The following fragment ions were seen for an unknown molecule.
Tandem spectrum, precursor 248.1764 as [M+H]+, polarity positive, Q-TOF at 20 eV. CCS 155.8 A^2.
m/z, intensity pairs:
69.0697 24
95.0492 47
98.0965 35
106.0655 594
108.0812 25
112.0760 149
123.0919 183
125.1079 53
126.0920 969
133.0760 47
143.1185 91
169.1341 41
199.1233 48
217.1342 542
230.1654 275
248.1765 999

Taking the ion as [M+H]+, the neutral mass is 248.1764 - 1.0073 = 247.1691 Da.
Searched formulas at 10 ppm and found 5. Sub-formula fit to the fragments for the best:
C11H22FN3O2 -1.9 ppm, 44%
C14H21N3O +2.7 ppm, 98%
C12H26NO2P -4.0 ppm, 38%
The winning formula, C14H21N3O, shows a +2.7 ppm deviation and RDBE 6.
Fragment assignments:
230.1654 C14H20N3+, loss of water (H2O)
217.1342 C13H17N2O+, loss of methylamine (CH5N)
199.1233 C13H15N2+, loss of CH7NO
143.1185 C7H15N2O+, loss of C7H7N
126.0920 C7H12NO+, loss of C7H10N2
125.1079 C7H13N2+, loss of C7H9NO
123.0919 C7H11N2+, loss of C7H11NO
112.0760 C6H10NO+, loss of C8H12N2
106.0655 C7H8N+, loss of C7H14N2O
Assigned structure CNC(=O)C1CCCC1NC(C)c1ccccn1; molecular formula C14H21N3O.
